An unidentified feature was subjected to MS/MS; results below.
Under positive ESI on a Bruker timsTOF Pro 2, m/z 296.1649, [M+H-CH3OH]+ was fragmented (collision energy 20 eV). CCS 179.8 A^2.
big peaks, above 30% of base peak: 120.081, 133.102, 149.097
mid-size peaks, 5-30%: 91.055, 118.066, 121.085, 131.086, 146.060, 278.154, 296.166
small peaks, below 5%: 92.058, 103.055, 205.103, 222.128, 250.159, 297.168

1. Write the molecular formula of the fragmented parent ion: C19H22NO2+
2. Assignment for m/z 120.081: C8H10N+
3. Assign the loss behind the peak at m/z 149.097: C9H9NO
4. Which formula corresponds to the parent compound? C20H25NO3
5. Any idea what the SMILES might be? COC(CNC(=O)C(C)(O)C(C)c1ccccc1)c1ccccc1
6. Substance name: 2-hydroxy-N-(2-methoxy-2-phenylethyl)-2-methyl-3-phenylbutanamide
